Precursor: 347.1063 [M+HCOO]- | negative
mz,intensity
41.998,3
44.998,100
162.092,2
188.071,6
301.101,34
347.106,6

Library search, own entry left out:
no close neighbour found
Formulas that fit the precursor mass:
C14H20FO4P (-0.8 ppm), C11H18F4N2OS (+1.7 ppm), C18H19ClO2 (+2.4 ppm), C16H18N2O2S (-2.7 ppm); 25 CHNOPSFCl formulas within 5 ppm
What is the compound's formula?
C16H18N2O2S
Precursor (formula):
C17H19N2O4S-
Annotate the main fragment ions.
301.101 C16H17N2O2S-; 188.071 C11H10NO2-; 41.998 CNO-
What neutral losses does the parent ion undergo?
CH2O2 (formic acid from the adduct) to 301.101
Can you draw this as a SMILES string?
O=C(NCc1cccs1)NCC1(O)CCc2ccccc21
MS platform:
Orbitrap ID-X
Which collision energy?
NCE 15/20/60 merged
